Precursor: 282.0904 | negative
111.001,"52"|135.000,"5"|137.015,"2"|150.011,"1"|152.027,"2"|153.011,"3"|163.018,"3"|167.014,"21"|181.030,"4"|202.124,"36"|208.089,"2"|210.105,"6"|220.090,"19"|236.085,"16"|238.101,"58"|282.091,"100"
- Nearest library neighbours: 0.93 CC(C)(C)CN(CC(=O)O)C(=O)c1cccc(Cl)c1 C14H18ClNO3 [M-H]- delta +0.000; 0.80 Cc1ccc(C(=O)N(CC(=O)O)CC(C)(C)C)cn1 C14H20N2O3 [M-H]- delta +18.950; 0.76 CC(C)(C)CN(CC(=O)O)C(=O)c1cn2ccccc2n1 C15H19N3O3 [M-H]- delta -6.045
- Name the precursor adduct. [M-H]-
- Candidate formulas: C14H18ClNO3 (+0.5 ppm), C13H18NO4P (+1.2 ppm), C15H13F4N (-2.6 ppm), C11H19ClFNO4 (-3.5 ppm), C11H17F3NO2P (+9.8 ppm); 28 CHNOPSFCl formulas within 10 ppm
- Empirical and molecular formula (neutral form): C14H18ClNO3
- Annotated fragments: 238.101 C13H17ClNO-, 236.085 C13H15ClNO-, 220.090 C13H15ClN-, 210.105 C12H17ClN-, 202.124 C13H16NO-, 153.011 C8H6ClO-, 111.001 C6H4Cl-
- Neutral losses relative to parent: CO2 (carbon dioxide) to 238.101, CH2O2 (formic acid (or H2O + CO)) to 236.085
- Groups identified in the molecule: carboxylic acid, amide, benzene ring, aryl chloride
- Any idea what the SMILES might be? CC(C)(C)CN(CC(=O)O)C(=O)c1ccc(Cl)cc1
- Instrument: Bruker timsTOF Pro 2
- Energy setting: stepped 20/40/60 eV
- Collision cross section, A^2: 168.8
